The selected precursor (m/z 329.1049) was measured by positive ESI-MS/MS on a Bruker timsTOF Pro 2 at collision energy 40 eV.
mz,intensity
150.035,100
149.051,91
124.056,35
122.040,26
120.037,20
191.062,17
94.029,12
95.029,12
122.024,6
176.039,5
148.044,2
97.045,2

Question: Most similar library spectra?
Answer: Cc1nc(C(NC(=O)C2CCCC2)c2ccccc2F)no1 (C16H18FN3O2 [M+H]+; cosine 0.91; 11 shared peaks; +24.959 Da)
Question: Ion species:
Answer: [M+H]+
Question: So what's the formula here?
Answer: C16H13FN4O3
Question: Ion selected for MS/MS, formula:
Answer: C16H14FN4O3+
Question: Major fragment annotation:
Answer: 191.062 C10H8FN2O+; 150.035 C8H5FNO+; 149.051 C8H6FN2+; 124.056 C7H7FN+; 122.040 C7H5FN+; 122.024 C6H4NO2+; 95.029 C6H4F+; 94.029 C5H4NO+
Question: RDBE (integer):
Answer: 12
Question: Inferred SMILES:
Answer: Cc1nc(C(NC(=O)c2ncccc2O)c2ccccc2F)no1
